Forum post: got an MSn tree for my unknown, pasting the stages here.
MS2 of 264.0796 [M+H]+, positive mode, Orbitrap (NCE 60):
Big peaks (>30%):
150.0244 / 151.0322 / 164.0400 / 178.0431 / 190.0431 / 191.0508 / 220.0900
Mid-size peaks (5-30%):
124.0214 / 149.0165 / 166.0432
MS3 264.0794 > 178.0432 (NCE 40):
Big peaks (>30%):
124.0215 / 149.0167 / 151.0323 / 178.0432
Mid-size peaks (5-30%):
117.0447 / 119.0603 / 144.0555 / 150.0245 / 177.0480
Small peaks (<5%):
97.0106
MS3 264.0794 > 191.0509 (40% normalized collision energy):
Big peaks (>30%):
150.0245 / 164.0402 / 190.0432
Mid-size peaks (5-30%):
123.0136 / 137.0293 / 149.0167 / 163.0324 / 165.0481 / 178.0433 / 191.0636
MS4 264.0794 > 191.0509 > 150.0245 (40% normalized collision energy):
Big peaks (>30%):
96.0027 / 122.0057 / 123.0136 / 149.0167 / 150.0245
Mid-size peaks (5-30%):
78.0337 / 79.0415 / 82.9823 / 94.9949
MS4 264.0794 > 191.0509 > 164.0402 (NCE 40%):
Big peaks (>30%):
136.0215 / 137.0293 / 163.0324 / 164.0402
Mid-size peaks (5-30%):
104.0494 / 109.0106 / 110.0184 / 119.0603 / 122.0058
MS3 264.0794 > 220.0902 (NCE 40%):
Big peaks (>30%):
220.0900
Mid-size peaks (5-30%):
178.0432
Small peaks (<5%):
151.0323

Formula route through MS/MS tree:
C12H14N3O2S+ -(C4H6O2)-> C8H8N3S+
C12H14N3O2S+ -(C3H5O2)-> C9H9N3S+ -(C2H3N)-> C7H6N2S+
C12H14N3O2S+ -(C3H5O2)-> C9H9N3S+ -(CHN)-> C8H8N2S+
C12H14N3O2S+ -(CO2)-> C11H14N3S+
1. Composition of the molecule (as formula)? C12H13N3O2S
2. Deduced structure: Cc1cc2c(N3CCCC3C(=O)O)ncnc2s1
